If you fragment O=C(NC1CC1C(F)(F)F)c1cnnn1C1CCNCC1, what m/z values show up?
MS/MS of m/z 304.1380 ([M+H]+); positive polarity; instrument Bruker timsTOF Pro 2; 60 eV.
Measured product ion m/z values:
mz  relative abundance [%]  annotation
80.0488  13
82.0656  16  C5H8N+
84.0812  100  C5H10N+
86.0400  8  C4H5FN+
89.0196  17  C4H3F2+
95.0598  7
96.0198  31  C3H2N3O+
109.0263  17  C4H4F3+
CCS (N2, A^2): 175.9
